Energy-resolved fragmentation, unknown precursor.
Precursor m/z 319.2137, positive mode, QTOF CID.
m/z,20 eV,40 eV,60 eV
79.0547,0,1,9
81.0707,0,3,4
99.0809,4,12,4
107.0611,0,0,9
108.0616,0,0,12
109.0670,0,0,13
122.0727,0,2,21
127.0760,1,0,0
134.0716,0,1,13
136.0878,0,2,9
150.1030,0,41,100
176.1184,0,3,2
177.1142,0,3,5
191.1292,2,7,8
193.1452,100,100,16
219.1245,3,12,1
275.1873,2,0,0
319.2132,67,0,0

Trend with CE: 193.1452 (C10H17N4+) dominant early, 150.1030 (C8H12N3+) dominant late.
Precursor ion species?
[M+H]+
Best-fit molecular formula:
C17H26N4O2
Compound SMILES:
CC1OCCCC1C(=O)N1CCN(c2cc(C3CC3)n[nH]2)CC1
